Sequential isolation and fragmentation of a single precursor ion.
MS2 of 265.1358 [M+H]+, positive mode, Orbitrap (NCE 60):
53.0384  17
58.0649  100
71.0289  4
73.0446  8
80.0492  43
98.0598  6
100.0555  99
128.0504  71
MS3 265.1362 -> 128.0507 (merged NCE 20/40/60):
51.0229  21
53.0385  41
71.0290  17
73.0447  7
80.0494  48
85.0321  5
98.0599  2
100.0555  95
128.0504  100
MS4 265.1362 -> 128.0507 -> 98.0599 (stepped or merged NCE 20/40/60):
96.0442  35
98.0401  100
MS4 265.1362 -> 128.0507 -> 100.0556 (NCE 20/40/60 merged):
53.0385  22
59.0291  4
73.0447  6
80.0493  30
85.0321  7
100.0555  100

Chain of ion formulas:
C11H19F2N2O3+ -(C5H12FNO2)-> C6H7FNO+ -(CO)-> C5H7FN+
{"formula": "C11H18F2N2O3", "smiles": "CCC(NC(=O)C1CCNCC1(F)F)C(=O)OC"}
